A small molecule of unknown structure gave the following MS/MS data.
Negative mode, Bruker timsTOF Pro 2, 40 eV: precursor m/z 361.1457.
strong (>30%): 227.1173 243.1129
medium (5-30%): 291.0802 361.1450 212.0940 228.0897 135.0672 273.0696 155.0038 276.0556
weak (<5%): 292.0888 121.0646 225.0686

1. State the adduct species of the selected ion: [M-H]-
2. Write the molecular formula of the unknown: C16H22N6O2S
3. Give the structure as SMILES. n1nc(CNc2ccc(S(=O)(=O)N3CCCC3)cn2)n(C)c1C1CC1
